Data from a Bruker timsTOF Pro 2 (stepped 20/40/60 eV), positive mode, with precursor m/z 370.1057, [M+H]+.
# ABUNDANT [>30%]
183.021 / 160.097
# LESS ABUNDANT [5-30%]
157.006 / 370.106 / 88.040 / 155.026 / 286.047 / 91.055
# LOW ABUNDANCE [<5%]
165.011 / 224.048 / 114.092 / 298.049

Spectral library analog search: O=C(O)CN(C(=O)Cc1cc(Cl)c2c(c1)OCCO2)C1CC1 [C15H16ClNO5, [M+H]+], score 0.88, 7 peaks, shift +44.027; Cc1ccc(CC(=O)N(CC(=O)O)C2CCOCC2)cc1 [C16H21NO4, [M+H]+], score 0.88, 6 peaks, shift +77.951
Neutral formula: C17H20ClNO6
Can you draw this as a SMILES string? O=C(O)CN(C(=O)Cc1cc(Cl)c2c(c1)OCCO2)C1CCOCC1
